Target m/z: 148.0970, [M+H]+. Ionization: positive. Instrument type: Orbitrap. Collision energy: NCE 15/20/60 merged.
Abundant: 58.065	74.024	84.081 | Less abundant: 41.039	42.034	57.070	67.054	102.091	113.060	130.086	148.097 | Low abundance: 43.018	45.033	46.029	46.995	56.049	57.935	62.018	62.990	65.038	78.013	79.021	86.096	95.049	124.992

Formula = C6H13NO3
Groups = carboxylic acid; alcohol; primary amine
Smiles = CC(O)C(C)C(N)C(=O)O
Name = Hydroxyisoleucine
